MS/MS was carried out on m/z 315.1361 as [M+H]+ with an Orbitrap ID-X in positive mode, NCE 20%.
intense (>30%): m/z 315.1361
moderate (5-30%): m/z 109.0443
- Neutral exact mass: 314.1291
- Candidate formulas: C15H15FN6O (-1.0 ppm), C10H15F5N6 (+3.1 ppm), C11H24Cl2N4O2 (+3.8 ppm); 25 CHNOPSFCl formulas within 5 ppm
- Formula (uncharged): C15H15FN6O
- Functional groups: benzene ring, morpholine, pyrimidine, aryl fluoride
- Tentative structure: Fc1ccc(Cn2nnc3c(N4CCOCC4)ncnc32)cc1
